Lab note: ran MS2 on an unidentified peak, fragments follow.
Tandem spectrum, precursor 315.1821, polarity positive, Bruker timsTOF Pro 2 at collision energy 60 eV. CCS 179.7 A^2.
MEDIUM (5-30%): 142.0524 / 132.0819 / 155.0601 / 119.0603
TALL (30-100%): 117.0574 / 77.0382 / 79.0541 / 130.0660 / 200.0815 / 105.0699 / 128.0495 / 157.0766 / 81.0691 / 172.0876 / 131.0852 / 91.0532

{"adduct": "[M+H]+", "formula": "C17H22N4O2", "name": "3-(1-cyclopropyl-3-hydroxypropyl)-1-(4-methyl-1-phenyl-1H-pyrazol-3-yl)urea", "smiles": "Cc1cn(-c2ccccc2)nc1NC(=O)NC(CCO)C1CC1"}
